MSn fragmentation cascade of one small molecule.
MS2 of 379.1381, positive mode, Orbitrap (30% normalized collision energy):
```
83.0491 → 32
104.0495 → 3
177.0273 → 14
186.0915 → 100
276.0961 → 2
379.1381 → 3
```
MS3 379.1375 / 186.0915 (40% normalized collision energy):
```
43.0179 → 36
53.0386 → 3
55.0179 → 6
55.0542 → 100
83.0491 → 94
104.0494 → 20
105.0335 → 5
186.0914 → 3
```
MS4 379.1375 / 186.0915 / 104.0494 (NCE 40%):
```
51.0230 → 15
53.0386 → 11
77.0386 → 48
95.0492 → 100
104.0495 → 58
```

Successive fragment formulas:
C18H18F3N4O2+, minus C6H6F3N3O gives C12H12NO+
Q: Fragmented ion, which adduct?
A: [M+H]+
Q: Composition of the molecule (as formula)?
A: C18H17F3N4O2
Q: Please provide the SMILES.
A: Cc1oc(-c2ccccc2)nc1CCNC(=O)c1cn(C)nc1C(F)(F)F
